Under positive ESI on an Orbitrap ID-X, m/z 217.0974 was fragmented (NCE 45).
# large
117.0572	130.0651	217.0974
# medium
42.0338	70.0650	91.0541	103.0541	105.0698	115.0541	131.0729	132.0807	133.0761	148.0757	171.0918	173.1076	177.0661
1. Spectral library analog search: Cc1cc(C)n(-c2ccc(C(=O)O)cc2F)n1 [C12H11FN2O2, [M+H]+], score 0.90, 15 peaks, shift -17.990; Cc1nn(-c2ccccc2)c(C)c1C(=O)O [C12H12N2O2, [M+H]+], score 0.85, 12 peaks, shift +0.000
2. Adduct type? [M+H]+
3. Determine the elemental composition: C12H12N2O2
4. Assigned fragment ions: 173.1076 C11H13N2+, 171.0918 C11H11N2+
5. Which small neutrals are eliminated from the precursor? CO2 (carbon dioxide) to 173.1076; CH2O2 (formic acid (or H2O + CO)) to 171.0918
6. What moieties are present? carboxylic acid; benzene ring; pyrazole
7. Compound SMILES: Cc1cc(C)n(-c2ccc(C(=O)O)cc2)n1
8. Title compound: 4-(3,5-dimethyl-1H-pyrazol-1-yl)benzoic acid
